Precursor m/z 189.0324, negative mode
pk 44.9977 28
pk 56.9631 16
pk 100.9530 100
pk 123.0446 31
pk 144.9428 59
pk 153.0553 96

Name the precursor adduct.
[M+Cl]-
Determine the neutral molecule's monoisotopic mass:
154.0630
Neutral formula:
C8H10O3
Peak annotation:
153.0553 C8H9O3-, 123.0446 C7H7O2-
Which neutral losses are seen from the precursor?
ClH (hydrogen chloride) to 153.0553
So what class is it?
Phenols / Tyrosols and derivatives
Biosynthetic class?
Shikimates and Phenylpropanoids; Phenylethanoids (C6-C2)
Q: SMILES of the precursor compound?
OCCc1ccc(O)c(O)c1
Compound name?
Hydroxytyrosol
MS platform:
Orbitrap ID-X
CE:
merged NCE 15/20/60
